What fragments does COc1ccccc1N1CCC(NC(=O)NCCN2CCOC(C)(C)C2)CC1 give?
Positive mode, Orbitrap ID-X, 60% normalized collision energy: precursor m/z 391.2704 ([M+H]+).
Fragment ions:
mid-size peaks [5-30%]: 55.0542 [C4H7+]; 84.0807 [C5H10N+]; 188.1070 [C12H14NO+]; 233.1287 [C13H17N2O2+]
big peaks [30-100%]: 136.0757 [C8H10NO+]; 162.0913 [C10H12NO+]; 185.1285 [C9H17N2O2+]; 190.1226 [C12H16NO+]
